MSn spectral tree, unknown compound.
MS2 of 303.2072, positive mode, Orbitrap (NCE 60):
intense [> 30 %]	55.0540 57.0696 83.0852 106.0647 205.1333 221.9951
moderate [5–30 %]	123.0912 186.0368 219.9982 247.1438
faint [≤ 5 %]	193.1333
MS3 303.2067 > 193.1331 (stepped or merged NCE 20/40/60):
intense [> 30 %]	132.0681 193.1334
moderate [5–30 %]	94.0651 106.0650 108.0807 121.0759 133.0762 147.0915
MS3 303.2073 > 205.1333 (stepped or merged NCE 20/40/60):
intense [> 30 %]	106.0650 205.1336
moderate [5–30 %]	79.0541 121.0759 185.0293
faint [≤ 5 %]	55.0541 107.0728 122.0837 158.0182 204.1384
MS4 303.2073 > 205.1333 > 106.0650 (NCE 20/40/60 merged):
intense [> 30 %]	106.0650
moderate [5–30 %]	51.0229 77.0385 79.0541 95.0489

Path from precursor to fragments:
C18H27N2O2+ -(C6H10O)-> C12H17N2O+ -(C5H9NO)-> C7H8N+
Adduct	[M+H]+
Formula	C18H26N2O2
Smiles	Cc1cc(NC(=O)CC(C)(C)C)ccc1N1CCCCC1=O
